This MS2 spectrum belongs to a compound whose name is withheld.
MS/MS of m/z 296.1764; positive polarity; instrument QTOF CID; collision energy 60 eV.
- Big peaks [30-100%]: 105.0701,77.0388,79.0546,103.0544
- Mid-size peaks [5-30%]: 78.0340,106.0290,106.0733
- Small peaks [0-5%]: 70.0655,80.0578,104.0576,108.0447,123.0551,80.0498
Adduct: [M+H]+
Neutral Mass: 295.1685
Precursor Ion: C18H22N3O+
Fragments: 105.0701 C8H9+, 103.0544 C8H7+, 79.0546 C6H7+, 78.0340 C5H4N+, 77.0388 C6H5+
Diagnostic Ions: 77.0388 = phenyl; 70.0655 = pyrrolinium (proline/pyrrolidine immonium)
Formula: C18H21N3O
Rdbe: 10
Groups: amide; tertiary amine; benzene ring; pyridine; pyrrolidine
Smiles: c1cccc(C(C)N2CCC(NC(=O)c3cccnc3)C2)c1
Name: N-[1-(1-phenylethyl)pyrrolidin-3-yl]pyridine-3-carboxamide
